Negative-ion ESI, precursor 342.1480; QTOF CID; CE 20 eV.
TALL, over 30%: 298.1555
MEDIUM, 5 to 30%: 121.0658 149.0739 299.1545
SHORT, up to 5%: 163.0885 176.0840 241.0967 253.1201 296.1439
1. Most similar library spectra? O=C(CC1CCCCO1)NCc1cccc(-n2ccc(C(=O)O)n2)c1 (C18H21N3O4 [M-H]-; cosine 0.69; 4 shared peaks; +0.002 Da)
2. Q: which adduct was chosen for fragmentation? [M-H]-
3. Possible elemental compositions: C11H18F5N7 (+2.6 ppm), C18H21N3O4 (+6.0 ppm), C13H30NO5PS (-8.6 ppm); 52 CHNOPSFCl formulas within 10 ppm
4. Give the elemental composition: C18H21N3O4
5. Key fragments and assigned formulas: 298.1555 C17H20N3O2-, 163.0885 C9H11N2O-, 149.0739 C8H9N2O-, 121.0658 C8H9O-
6. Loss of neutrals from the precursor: CO2 (carbon dioxide) to 298.1555
7. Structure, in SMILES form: COCc1ncc2c(n1)CCN(C(C(=O)O)c1cccc(OC)c1)C2
